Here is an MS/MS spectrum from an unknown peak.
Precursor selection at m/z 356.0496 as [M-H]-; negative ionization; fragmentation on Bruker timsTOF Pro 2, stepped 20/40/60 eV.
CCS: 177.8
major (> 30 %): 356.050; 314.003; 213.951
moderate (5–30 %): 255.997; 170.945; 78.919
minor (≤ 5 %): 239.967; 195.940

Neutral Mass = 357.0576
Precursor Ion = C15H19BrNO4-
Diagnostic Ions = 78.919 = bromide
Formula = C15H20BrNO4
Rdbe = 6
Groups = carboxylic acid; amide; benzene ring; aryl bromide
Smiles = CC(C)Oc1cc(Br)ccc1C(=O)NC(C)C(C)C(=O)O
Name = 3-{[4-bromo-2-(propan-2-yloxy)phenyl]formamido}-2-methylbutanoic acid
